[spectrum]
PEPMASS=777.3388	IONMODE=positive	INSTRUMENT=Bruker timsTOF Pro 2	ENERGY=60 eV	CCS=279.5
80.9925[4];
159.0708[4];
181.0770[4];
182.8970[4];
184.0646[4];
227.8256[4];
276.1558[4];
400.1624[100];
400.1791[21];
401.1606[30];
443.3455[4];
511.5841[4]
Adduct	[2M+Na]+
Formula	C22H23N3O3
Fragments	400.1624 C22H23N3NaO3+
Rdbe	13
Smiles	Cc1nc2ccccc2c(=O)n1-c1ccc(C(=O)N2CCCC(C)(O)C2)cc1
Name	3-[4-(3-hydroxy-3-methylpiperidine-1-carbonyl)phenyl]-2-methyl-3,4-dihydroquinazolin-4-one
